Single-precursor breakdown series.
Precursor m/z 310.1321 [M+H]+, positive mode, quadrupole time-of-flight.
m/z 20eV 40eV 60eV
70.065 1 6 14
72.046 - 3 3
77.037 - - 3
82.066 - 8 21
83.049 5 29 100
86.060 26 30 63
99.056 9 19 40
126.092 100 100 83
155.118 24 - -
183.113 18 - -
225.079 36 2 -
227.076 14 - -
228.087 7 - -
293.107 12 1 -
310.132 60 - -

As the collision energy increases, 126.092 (C7H12NO+) gives way to 83.049 (C5H7O+) as the dominant ion.
{"formula": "C15H20ClN3O2", "smiles": "O=C(CN1CCNC(=O)CC1(C)C)Nc1cccc(Cl)c1"}
